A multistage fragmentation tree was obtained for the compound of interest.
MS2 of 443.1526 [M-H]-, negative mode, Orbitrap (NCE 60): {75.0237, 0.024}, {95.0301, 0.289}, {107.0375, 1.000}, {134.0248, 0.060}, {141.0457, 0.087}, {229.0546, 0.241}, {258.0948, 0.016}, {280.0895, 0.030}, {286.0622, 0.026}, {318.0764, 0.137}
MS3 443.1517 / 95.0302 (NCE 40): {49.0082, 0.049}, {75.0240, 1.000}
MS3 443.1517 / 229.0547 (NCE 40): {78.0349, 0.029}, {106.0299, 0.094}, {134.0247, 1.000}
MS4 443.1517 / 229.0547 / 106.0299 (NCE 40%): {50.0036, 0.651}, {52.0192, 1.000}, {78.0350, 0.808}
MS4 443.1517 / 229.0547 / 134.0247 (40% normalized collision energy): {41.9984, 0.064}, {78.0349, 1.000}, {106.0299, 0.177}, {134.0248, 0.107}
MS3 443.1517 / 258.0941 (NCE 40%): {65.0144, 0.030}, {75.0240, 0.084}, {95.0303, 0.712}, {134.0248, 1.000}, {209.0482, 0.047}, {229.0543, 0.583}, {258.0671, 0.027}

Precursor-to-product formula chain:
C25H20FN4O3-, minus C19H16N4O3 gives C6H4F-
- Which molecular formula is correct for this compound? C25H21FN4O3
- Give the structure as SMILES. CCOc1ccc(NC(=O)c2cnn(-c3ccccc3)c2NC(=O)c2ccccc2F)cc1
